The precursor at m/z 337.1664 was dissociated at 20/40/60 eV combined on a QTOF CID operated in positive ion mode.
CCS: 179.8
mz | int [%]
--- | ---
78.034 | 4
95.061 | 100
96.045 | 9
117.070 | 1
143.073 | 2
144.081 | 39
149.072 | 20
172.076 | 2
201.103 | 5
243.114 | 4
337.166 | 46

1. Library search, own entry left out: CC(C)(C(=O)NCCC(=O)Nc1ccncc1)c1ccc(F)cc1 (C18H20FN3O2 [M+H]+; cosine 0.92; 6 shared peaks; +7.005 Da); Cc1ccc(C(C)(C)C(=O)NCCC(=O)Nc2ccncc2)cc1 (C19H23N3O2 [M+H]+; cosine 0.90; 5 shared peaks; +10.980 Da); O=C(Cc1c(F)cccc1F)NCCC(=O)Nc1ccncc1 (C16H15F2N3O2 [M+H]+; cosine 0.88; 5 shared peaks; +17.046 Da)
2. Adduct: [M+H]+
3. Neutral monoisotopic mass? 336.1586
4. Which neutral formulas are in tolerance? C12H25F4N2O2P (+0.4 ppm), C19H20N4O2 (+1.5 ppm), C17H25N2O3P (-3.4 ppm), C11H25ClN8S (-6.0 ppm); 44 CHNOPSFCl formulas within 10 ppm
5. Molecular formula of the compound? C19H20N4O2
6. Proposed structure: Cc1cn(CC(=O)NCCC(=O)Nc2ccncc2)c2ccccc12
